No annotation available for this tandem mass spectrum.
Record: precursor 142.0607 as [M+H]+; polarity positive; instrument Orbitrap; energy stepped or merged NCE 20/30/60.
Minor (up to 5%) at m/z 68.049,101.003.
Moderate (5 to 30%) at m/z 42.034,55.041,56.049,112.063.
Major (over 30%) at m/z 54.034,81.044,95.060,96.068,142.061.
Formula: C5H7N3O2
Smiles: Cc1ncc([N+](=O)[O-])n1C
Name: dimetridazole
